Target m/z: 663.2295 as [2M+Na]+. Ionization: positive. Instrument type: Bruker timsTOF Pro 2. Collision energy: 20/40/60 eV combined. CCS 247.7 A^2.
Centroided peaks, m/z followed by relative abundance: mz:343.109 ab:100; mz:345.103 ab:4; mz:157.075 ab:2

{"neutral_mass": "320.1195", "formula": "C16H20N2O3S"}
